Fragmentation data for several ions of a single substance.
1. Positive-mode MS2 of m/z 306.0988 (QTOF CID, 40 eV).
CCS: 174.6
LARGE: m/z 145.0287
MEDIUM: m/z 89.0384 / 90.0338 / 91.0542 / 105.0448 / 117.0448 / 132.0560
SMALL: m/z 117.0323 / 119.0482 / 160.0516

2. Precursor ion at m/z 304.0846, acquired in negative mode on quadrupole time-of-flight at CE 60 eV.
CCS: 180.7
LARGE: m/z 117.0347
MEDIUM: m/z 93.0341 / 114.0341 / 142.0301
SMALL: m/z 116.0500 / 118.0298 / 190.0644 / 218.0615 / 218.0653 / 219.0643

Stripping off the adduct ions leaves 305.0915 from 306.0988 as [M+H]+, 305.0919 from 304.0846 as [M-H]-.
1. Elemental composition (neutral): C16H11N5O2
2. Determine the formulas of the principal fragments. from the [M+H]+ precursor, 145.0287 C9H5O2+, 91.0542 C7H7+, 90.0338 C6H4N+, 89.0384 C7H5+
3. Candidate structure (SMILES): O=C(Nc1cccc(-c2nn[nH]n2)c1)c1cc2ccccc2o1
4. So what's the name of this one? N-[3-(1H-1,2,3,4-tetrazol-5-yl)phenyl]-1-benzofuran-2-carboxamide
